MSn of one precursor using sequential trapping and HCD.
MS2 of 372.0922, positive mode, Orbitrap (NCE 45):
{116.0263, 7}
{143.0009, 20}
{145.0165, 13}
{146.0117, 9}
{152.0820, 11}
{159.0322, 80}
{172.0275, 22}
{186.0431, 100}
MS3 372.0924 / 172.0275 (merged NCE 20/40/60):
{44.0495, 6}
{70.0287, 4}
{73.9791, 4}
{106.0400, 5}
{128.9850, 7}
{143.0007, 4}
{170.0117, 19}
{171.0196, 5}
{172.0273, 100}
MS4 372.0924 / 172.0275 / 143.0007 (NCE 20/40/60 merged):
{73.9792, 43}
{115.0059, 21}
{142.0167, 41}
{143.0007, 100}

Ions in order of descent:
C16H17ClF2N3O3+, minus C10H10F2O2 gives C6H7ClN3O+, minus CH3N gives C5H4ClN2O+
State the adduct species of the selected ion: [M+H]+. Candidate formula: C16H16ClF2N3O3. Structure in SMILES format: COc1ncc(Cl)c(N2CCOC(c3ccc(OC(F)F)cc3)C2)n1.
